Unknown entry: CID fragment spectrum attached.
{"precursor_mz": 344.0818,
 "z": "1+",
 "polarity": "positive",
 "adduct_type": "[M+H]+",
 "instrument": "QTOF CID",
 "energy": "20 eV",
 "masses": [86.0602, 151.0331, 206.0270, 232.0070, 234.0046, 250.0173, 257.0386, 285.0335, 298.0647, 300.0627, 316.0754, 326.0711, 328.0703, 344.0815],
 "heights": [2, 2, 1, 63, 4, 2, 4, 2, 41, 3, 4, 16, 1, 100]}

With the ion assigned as [M+H]+, the free molecule has mass 344.0818 - 1.0073 = 343.0745.
94 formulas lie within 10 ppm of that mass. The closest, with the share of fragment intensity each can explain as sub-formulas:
C8H19ClN7O2PS -0.5 ppm, 65%
C10H16F3N5OS2 -0.9 ppm, 53%
C9H12F3N5O6 +1.6 ppm, 92%
C15H13N5O3S +1.8 ppm, 92%
C12H11F6N3O2 -3.0 ppm, 53%
Both C15H13N5O3S and C9H12F3N5O6 account for the product ions equally. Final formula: C15H13N5O3S (+1.8 ppm, RDBE 12).
The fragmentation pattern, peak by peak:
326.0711 C15H12N5O2S+, loss of water (H2O)
232.0070 C11H6NO3S+, loss of C4H8N4
Hence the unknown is Cc1c(NC(=O)c2csc(-c3ccc4c(c3)OCO4)n2)nnn1C, corresponding to C15H13N5O3S.
